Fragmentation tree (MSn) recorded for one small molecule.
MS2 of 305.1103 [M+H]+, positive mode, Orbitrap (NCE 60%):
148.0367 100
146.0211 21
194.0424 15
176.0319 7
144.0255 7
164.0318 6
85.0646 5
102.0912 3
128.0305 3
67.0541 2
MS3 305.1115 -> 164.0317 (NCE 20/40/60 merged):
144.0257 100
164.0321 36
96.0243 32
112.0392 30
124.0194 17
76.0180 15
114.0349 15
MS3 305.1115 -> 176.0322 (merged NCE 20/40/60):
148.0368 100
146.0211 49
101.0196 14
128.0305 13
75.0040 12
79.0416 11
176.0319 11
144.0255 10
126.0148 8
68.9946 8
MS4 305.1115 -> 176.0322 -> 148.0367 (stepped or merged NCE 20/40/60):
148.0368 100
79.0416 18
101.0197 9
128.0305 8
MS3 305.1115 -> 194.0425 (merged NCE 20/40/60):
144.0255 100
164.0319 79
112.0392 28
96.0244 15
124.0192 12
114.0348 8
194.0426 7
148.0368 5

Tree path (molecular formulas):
C13H16F3N2O3+ -(C7H11NO2)-> C6H5F3NO+
C13H16F3N2O3+ -(C6H11NO2)-> C7H5F3NO+ -(CO)-> C6H5F3N+
{"formula": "C13H15F3N2O3", "smiles": "O=C(Cn1cccc(C(F)(F)F)c1=O)NCC1CCCO1"}
